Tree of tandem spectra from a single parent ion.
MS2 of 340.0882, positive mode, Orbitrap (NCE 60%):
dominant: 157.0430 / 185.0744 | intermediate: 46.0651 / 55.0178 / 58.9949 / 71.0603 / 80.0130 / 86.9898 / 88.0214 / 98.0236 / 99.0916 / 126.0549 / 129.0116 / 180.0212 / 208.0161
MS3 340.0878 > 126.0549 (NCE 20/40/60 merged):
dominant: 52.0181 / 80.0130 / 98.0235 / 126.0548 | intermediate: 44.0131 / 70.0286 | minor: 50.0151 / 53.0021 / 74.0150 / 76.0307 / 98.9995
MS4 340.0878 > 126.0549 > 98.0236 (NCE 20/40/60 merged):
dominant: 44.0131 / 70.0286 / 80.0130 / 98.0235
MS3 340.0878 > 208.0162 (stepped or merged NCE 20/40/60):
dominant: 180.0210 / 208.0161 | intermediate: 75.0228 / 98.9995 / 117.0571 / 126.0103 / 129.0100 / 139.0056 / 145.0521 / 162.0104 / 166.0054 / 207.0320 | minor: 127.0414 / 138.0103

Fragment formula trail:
C15H19ClN3O2S+ -(C9H11ClN2S)-> C6H8NO2+ -(C2H4)-> C4H4NO2+
C15H19ClN3O2S+ -(C5H12N2S)-> C10H7ClNO2+
adduct	[M+H]+
formula	C15H18ClN3O2S
smiles	c1cc(NC(=O)C2CC(=O)N(CC)C(=NCC)S2)ccc1Cl
